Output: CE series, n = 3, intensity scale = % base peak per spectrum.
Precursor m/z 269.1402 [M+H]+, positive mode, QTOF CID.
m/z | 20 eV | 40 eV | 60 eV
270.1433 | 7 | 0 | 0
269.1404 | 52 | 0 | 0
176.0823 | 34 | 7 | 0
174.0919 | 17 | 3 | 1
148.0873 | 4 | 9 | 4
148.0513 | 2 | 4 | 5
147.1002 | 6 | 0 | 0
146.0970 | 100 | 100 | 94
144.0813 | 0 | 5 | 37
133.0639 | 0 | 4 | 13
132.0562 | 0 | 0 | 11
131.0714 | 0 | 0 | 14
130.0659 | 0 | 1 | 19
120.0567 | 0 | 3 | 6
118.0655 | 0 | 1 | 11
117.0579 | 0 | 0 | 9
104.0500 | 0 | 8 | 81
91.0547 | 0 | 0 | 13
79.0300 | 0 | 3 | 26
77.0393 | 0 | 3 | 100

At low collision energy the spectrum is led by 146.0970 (C10H12N+); at high energy, 77.0393 (C6H5+) takes over.
fragments: 176.0823 C9H10N3O+; 174.0919 C11H12NO+; 146.0970 C10H12N+; 144.0813 C10H10N+; 133.0639 C9H9O+; 132.0562 C7H6N3+; 130.0659 C9H8N+; 118.0655 C8H8N+
formula: C15H16N4O
smiles: N1(c2ccccc2)CCCC(Nc2cnccn2)C1=O
name: 1-phenyl-3-[(pyrazin-2-yl)amino]piperidin-2-one
